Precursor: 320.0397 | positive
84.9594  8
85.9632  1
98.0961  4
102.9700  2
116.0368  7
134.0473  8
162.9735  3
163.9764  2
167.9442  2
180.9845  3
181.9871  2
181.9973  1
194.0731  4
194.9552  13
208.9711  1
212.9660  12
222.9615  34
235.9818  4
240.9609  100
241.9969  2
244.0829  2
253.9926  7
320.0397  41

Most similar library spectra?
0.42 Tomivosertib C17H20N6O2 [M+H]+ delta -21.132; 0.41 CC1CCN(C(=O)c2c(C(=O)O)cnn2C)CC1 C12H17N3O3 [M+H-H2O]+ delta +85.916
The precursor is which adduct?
[M+H-H2O]+
Chemical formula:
C14H16BrN3O2
From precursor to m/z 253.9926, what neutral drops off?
C5H6
Detected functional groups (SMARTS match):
amide; alcohol; benzene ring; imidazole; aryl bromide
Give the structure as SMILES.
CN(CC1(O)CCC1)C(=O)c1cc(Br)cc2[nH]cnc12
Instrument:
Orbitrap ID-X
Collision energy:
NCE 20/30/60 merged
